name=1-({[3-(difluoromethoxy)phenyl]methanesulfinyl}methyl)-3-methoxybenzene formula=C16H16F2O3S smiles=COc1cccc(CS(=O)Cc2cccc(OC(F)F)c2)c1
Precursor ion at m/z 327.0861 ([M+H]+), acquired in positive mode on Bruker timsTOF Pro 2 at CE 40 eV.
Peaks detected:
121.0653  999 = C8H9O+, 91.0545  228 = C7H7+, 77.0387  62 = C6H5+, 157.0464  54 = C8H7F2O+, 106.0419  29 = C7H6O+, 78.0466  24 = C6H6+
CCS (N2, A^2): 170.9
